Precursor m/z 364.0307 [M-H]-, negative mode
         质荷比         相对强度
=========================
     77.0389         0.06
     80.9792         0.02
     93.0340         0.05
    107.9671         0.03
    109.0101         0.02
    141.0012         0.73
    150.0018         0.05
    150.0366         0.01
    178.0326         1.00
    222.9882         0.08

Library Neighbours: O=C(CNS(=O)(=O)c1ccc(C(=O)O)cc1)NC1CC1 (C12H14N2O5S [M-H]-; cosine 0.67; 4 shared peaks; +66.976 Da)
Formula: C16H15NO5S2
Fragments: 222.9882 C10H7O2S2-, 178.0326 C9H8NOS-, 141.0012 C6H5O2S-
Rdbe: 10
Smiles: O=C(O)C1CCCN1C(=O)c1ccc(S(=O)(=O)c2ccccc2)s1
Instrument: Bruker timsTOF Pro 2
Collision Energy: 40 eV
Ccs: 180.8
